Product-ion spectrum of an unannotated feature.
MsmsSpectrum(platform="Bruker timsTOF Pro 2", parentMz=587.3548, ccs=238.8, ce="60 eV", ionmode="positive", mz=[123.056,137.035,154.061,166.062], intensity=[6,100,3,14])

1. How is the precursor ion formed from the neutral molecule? [2M+H]+
2. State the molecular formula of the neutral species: C15H23N3O3
3. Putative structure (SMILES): CC(C)(CNC(=O)c1cc(C(N)=O)c[nH]1)C1(O)CCCC1
4. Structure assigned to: N2-[2-(1-hydroxycyclopentyl)-2-methylpropyl]-1H-pyrrole-2,4-dicarboxamide
